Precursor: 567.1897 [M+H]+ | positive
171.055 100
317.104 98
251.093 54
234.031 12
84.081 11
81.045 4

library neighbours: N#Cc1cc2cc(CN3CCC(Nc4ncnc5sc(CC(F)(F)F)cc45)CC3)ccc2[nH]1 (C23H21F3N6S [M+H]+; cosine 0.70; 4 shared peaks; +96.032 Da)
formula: C27H25F3N8OS
fragments: 317.104 C13H16F3N4S+; 251.093 C14H11N4O+; 234.031 C8H7F3N3S+; 171.055 C10H7N2O+; 84.081 C5H10N+
smiles: N#Cc1cc2cc(CN3CCC(Nc4ncnc5sc(CC(F)(F)F)cc45)CC3)c(O)cc2n1Cc1cn[nH]c1
instrument: Orbitrap ID-X
collision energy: NCE 30
